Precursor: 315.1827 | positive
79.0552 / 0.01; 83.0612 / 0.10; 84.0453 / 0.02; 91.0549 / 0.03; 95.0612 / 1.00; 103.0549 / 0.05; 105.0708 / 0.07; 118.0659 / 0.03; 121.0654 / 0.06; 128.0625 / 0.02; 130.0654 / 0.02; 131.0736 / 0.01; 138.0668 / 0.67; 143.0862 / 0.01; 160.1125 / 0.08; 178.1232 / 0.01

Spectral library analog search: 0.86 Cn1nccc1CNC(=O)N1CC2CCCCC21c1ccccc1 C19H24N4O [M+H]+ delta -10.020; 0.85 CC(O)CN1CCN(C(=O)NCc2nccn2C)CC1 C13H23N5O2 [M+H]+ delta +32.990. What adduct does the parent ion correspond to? [M+H]+. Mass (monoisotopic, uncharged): 314.1743. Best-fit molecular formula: C17H22N4O2. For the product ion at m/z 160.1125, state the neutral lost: C6H9N3O2. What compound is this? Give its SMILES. CC1CN(C(=O)NCc2cnn(C)c2)CC(c2ccccc2)O1. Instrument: Bruker timsTOF Pro 2. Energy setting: 40 eV. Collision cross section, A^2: 188.6.
